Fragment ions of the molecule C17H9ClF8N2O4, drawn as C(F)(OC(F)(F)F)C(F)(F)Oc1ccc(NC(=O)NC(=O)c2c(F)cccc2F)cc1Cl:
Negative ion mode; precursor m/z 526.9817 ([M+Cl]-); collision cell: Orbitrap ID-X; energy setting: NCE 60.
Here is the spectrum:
#mz Intensity
41.998 13
44.998 2
68.995 18
84.990 100
93.014 6
112.985 6
113.020 19
140.998 12
162.984 13
165.000 10
165.994 10
167.985 4
260.999 3
305.012 19
332.986 3
